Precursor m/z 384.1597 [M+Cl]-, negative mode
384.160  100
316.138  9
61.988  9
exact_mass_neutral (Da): 349.1903
Formulas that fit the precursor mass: C20H23N5O (+0.1 ppm), C12H24F5N5O (+0.6 ppm), C19H27NO5 (+3.9 ppm); 14 CHNOPSFCl formulas within 5 ppm
What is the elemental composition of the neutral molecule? C20H23N5O
Instrument: Orbitrap ID-X
Energy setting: NCE 15%
